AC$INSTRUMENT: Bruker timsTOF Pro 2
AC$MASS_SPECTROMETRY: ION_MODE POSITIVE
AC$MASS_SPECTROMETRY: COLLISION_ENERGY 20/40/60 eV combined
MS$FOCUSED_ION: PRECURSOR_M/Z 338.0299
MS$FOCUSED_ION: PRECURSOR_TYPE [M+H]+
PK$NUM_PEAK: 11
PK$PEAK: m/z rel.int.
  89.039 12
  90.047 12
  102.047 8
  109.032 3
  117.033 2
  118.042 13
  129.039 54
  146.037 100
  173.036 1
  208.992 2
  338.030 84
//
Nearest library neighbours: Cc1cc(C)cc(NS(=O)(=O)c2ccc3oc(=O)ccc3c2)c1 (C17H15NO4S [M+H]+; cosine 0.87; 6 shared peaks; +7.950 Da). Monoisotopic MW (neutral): 337.0220. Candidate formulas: C10H12F5NO2S2 (-1.0 ppm), C15H9F2NO4S (+1.7 ppm), C16H5F2N5S (-2.2 ppm); 104 CHNOPSFCl formulas within 10 ppm. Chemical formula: C15H9F2NO4S. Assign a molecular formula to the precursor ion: C15H10F2NO4S+. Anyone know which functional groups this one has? aniline nitrogen; sulfonamide; benzene ring; aryl fluoride. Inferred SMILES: O=c1ccc2cc(S(=O)(=O)Nc3c(F)cccc3F)ccc2o1.
